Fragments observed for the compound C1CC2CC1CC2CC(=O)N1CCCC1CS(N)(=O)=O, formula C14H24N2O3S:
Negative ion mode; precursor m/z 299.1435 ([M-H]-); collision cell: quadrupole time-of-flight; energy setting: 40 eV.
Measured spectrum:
**Tall** 93.997	163.055
**Medium** 78.973
**Short** 79.981
